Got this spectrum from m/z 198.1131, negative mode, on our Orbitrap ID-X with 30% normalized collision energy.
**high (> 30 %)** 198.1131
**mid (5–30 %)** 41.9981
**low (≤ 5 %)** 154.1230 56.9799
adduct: [M-H]-
formula: C10H17NO3
groups: carboxylic acid; lactam
smiles: CC(C)CC1CC(C(=O)O)CC(=O)N1
